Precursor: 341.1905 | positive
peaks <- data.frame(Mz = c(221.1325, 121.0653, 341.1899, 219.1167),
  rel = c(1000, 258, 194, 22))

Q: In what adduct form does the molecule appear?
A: [M+H]+
Q: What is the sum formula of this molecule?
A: C17H28N2O3S
Q: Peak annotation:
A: 121.0653 C8H9O+
Q: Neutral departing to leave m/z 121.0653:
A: C9H20N2O2S
Q: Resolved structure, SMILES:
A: CCN(CC1CCCN(S(C)(=O)=O)C1)C(C)c1cccc(O)c1
Q: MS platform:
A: Bruker timsTOF Pro 2
Q: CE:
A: 20 eV
Q: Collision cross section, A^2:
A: 176.3
